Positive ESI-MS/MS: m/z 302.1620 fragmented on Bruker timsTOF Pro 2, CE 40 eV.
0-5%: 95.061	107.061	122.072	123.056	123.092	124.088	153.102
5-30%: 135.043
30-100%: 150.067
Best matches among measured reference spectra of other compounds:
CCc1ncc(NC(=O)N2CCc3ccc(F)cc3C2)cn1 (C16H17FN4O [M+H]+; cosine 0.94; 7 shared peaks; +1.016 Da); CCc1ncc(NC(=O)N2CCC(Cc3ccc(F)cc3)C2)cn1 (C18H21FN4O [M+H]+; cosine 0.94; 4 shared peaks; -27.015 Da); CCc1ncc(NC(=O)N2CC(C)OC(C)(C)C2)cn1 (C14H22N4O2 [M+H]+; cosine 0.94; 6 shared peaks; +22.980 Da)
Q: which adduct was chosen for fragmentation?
[M+H]+
Theoretical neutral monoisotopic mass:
301.1539
Best-fit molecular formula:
C15H19N5O2
What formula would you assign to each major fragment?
150.067 C7H8N3O+; 122.072 C6H8N3+; 95.061 C5H7N2+
Proposed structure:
CCc1ncc(NC(=O)C2CCOC2c2cnn(C)c2)cn1
